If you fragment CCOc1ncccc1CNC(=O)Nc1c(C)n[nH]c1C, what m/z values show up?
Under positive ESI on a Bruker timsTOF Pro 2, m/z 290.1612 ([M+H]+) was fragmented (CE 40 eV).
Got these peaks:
[78.0345,3] [80.0504,19] [92.0501,7] [95.0609,7] [108.0452,100] [110.0717,3] [112.0877,5] [136.0766,9] [138.0670,18]
Collision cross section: 171.1
